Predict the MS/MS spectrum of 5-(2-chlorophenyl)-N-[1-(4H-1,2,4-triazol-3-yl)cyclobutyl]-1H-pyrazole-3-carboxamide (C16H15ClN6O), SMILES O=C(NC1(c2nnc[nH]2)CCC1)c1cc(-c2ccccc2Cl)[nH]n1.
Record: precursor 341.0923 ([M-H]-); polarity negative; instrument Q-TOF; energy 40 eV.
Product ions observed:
109.052 100
177.024 71
220.028 53
220.049 12
